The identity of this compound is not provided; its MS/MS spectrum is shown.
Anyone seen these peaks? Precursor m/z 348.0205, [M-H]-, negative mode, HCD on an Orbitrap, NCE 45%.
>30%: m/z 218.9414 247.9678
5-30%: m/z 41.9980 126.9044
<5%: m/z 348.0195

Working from [M-H]-: M = 348.0205 + 1.0073 = 349.0278 Da.
The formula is C11H16IN3O2 (-2.7 ppm, RDBE 5).
Major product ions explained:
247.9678 C6H7IN3-, loss of a Boc group, as isobutene + CO2 (C5H8O2)
218.9414 C5H4IN2-, loss of C6H11NO2
126.9044 I-, loss of C11H15N3O2; iodide
41.9980 CNO-, loss of C10H15IN2O; cyanate
Product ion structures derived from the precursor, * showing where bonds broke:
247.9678 *N1CCc2nc(I)[nH]c2C1
Annotation: CC(C)(C)OC(=O)N1CCc2nc(I)[nH]c2C1, C11H16IN3O2
